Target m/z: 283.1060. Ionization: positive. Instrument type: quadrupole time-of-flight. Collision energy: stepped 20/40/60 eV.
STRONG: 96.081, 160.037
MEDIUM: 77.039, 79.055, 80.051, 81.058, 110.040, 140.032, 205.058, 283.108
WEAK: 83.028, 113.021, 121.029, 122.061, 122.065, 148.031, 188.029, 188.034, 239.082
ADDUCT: [M+H-NH3]+
FORMULA: C14H16F3N3O
FRAGMENTS: 239.082 C12H10F3N2+; 160.037 C7H5F3N+; 110.040 C6H5FN+; 96.081 C6H10N+; 81.058 C5H7N+; 79.055 C6H7+
SMILES: NC1CC12CC(NC(=O)Cc1cccc(C(F)(F)F)n1)C2
